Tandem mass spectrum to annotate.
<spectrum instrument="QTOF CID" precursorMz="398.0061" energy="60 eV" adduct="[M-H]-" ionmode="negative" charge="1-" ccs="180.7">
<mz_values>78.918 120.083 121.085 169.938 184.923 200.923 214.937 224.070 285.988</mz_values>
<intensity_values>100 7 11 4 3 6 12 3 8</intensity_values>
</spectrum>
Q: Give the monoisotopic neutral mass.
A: 399.0140
Q: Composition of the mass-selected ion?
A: C16H17BrNO4S-
Q: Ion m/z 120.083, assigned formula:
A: C8H10N-
Q: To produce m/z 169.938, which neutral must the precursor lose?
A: C10H14NO3S
Q: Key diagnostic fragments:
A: 78.918 = bromide
Q: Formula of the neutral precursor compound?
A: C16H18BrNO4S
Q: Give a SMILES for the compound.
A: COc1cc(S(=O)(=O)Nc2cccc(C)c2C)c(OC)cc1Br
